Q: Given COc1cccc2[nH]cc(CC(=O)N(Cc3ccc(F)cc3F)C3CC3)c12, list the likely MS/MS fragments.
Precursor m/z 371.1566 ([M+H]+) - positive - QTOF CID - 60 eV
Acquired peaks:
160.076, 22 C10H10NO+ | 145.053, 7 C9H7NO+ | 132.081, 13 C9H10N+ | 130.065, 98 C9H8N+ | 128.044, 12 C7H6F2+ | 127.036, 100 C7H5F2+ | 117.058, 15 C8H7N+ | 107.029, 3 C7H4F+ | 103.055, 16 | 101.020, 5 | 77.039, 8 C6H5+
Collision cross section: 181.0
